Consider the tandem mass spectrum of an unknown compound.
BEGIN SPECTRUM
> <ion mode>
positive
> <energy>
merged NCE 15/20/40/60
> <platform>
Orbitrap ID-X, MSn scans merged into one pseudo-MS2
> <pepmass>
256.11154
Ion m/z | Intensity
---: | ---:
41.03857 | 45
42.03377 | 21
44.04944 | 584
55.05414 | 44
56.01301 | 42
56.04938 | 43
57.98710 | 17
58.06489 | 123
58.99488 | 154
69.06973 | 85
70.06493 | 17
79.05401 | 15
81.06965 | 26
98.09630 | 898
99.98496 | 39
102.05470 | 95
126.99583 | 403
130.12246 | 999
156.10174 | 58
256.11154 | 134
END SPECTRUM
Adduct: [M+H]+
Formula: C11H17N3O2S
Smiles: COC1CCCN(C(=O)Nc2nccs2)CC1
